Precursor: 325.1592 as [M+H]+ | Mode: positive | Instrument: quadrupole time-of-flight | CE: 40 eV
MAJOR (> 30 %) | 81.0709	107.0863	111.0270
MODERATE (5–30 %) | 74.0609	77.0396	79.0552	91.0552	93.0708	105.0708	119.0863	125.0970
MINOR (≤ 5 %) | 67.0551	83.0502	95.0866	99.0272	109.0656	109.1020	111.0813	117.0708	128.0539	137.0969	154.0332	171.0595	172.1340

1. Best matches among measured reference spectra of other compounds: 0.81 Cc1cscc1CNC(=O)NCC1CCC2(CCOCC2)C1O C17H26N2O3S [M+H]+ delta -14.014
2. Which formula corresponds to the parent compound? C16H24N2O3S
3. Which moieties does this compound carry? urea, thiophene
4. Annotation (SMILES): O=C(NCCc1ccsc1)NC1CCOC2(CCOCC2)C1
